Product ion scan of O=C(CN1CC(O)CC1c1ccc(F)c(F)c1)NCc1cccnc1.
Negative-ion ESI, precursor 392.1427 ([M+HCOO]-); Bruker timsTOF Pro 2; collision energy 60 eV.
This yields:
- low, below 5%: 166.0450 180.0275
- mid, 5-30%: 105.0457 113.0207 120.0457 131.0624 139.0376 149.0720 158.0417 161.0614 176.0824 194.0412
- high, above 30% of base peak: 78.0347 106.0664 133.0412 178.0468
CCS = 185.6
